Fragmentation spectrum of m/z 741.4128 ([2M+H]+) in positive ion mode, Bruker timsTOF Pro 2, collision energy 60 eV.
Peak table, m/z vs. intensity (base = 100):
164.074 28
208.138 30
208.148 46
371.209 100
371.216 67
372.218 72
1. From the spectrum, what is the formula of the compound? C17H30N4O3S
2. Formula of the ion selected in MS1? C34H61N8O6S2+
3. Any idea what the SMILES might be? CC(C)Cn1ncc(NC(=O)N2CCS(=O)(=O)CC(C)C2)c1C(C)C
